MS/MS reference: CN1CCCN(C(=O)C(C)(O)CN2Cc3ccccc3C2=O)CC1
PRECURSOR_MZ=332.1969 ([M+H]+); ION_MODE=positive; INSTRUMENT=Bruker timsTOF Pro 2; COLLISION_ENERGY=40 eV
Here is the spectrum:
115.124 : 0.08; 130.066 : 0.02; 134.061 : 0.04; 146.061 : 0.05; 147.068 : 0.04; 148.076 : 0.06; 172.076 : 0.10; 190.087 : 1.00; 200.072 : 0.07
Ion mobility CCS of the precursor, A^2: 172.7
